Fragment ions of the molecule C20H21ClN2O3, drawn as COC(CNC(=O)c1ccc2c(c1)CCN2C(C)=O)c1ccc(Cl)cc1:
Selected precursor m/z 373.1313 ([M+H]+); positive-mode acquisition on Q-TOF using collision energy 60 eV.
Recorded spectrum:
large, >30%: 146.061 [C9H8NO+] 118.066 [C8H8N+]
medium, 5-30%: 117.058 [C8H7N+] 91.055 [C7H7+]
small, <5%: 188.071 [C11H10NO2+]
